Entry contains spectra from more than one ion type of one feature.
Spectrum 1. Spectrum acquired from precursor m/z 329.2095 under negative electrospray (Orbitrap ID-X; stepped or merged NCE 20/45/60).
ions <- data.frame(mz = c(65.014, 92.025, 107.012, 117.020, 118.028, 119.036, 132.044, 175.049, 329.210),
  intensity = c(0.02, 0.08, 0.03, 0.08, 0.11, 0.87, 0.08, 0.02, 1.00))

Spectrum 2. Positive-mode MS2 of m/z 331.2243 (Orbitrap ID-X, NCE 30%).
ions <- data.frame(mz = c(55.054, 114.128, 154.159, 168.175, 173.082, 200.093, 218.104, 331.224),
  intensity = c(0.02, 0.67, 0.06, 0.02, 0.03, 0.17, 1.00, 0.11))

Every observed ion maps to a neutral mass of 330.2168 from 329.2095 as [M-H]-, 330.2170 from 331.2243 as [M+H]+.
FORMULA	C17H26N6O
FRAGMENTS	from the [M-H]- precursor, 119.036 C5H3N4-, 118.028 C5H2N4-, 117.020 C5HN4-
SMILES	CC1CC(C)CN(C(C)(C)CNC(=O)c2ncnc3nc[nH]c23)C1
